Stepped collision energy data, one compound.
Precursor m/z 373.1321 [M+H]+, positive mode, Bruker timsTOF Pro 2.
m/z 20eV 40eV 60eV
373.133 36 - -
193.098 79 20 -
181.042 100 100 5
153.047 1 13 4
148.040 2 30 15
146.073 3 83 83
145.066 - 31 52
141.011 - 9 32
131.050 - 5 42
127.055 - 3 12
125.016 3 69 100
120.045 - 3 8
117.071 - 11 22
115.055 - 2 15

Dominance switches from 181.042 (C10H10ClO+) to 125.016 (C7H6Cl+) across the collision energy range.
- Which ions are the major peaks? 193.098 C10H13N2O2+; 181.042 C10H10ClO+; 153.047 C9H10Cl+; 148.040 C8H6NO2+; 145.066 C10H9O+; 141.011 C7H6ClO+; 131.050 C9H7O+; 127.055 C10H7+
- What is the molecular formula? C20H21ClN2O3
- Molecular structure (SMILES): CN(C)C(=O)c1cccc(C(=O)NC2CCCOc3cc(Cl)ccc32)c1
- Identify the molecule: N3-(8-chloro-2,3,4,5-tetrahydro-1-benzoxepin-5-yl)-N1,N1-dimethylbenzene-1,3-dicarboxamide
